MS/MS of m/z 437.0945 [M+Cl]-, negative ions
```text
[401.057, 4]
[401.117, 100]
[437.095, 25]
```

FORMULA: C20H22N2O5S
NEUTRAL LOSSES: ClH (hydrogen chloride) to 401.117
RDBE: 11
GROUPS: amide, aniline nitrogen, sulfonamide, benzene ring
SMILES: CCCS(=O)(=O)N1CCCc2ccc(NC(=O)c3ccc4c(c3)OCO4)cc21
INSTRUMENT: Orbitrap ID-X
COLLISION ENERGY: NCE 15
